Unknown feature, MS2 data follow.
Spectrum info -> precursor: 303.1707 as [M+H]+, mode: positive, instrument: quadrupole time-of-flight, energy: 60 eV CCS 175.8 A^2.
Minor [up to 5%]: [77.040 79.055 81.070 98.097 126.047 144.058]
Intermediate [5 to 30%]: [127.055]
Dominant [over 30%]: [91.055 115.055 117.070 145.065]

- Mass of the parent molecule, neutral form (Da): 302.1630
- Calculated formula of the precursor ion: C17H23N2O3+
- Interpreted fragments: 145.065 C10H9O+; 127.055 C10H7+; 117.070 C9H9+; 115.055 C9H7+; 91.055 C7H7+
- Annotate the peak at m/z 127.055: C10H7+
- Neutral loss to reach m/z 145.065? C7H14N2O2
- Which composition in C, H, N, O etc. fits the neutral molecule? C17H22N2O3
- How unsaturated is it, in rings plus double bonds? 8
- Functional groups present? alcohol, urea, benzene ring, piperidine, furan
- Molecular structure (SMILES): CC(NC(=O)N1CCC(C)(O)CC1)c1cc2ccccc2o1
